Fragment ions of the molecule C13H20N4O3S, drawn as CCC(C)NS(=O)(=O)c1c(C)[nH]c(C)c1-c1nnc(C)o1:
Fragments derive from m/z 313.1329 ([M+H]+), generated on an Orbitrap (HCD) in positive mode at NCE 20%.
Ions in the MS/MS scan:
```text
257.0702 100 "C9H13N4O3S+"
313.1331 98 "C13H21N4O3S+"
240.0437 43 "C9H10N3O3S+"
178.0973 8 "C9H12N3O+"
```
